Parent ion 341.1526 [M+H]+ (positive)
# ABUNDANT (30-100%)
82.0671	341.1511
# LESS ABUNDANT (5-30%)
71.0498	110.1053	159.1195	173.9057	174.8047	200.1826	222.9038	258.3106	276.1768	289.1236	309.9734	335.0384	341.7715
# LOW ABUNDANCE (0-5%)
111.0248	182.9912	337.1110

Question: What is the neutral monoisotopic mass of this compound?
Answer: 340.1457
Question: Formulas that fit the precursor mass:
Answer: C16H24N2O4S (-1.0 ppm), C14H29O5PS (-5.9 ppm), C14H27ClFN2O2P (-8.7 ppm); 59 CHNOPSFCl formulas within 10 ppm
Question: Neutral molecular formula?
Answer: C16H24N2O4S
Question: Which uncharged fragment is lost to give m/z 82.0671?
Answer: C11H17NO4S
Question: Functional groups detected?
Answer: methoxy; tertiary amine; sulfonamide; benzene ring; piperidine; pyrrolidine
Question: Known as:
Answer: 2-(3,5-dimethoxybenzenesulfonyl)-5-methyl-octahydro-1H-pyrrolo[3,4-c]pyridine
Question: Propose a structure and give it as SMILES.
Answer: COc1cc(OC)cc(S(=O)(=O)N2CC3CCN(C)CC3C2)c1
Question: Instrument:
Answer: Bruker timsTOF Pro 2
Question: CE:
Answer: 20/40/60 eV combined
Question: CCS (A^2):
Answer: 204.3
